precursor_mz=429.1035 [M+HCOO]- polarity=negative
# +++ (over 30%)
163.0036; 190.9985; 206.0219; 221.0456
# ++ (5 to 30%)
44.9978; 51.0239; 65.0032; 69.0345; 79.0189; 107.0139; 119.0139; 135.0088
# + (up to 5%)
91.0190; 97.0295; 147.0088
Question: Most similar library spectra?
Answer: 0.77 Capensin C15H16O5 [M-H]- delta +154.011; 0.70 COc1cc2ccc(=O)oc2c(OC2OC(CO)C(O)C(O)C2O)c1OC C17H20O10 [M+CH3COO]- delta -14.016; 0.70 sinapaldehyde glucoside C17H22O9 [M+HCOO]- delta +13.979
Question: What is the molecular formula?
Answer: C17H20O10
Question: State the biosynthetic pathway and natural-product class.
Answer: Shikimates and Phenylpropanoids / Coumarins
Question: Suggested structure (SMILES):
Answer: COc1cc2ccc(=O)oc2c(OC)c1OC1OC(CO)C(O)C(O)C1O
Question: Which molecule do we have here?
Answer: Calycanthoside
Question: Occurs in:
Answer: Eleutherococcus senticosus, Salsola laricifolia, Artemisia minor
Question: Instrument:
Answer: Orbitrap ID-X, MSn scans merged into one pseudo-MS2
Question: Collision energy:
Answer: NCE 15/20/40/60 merged
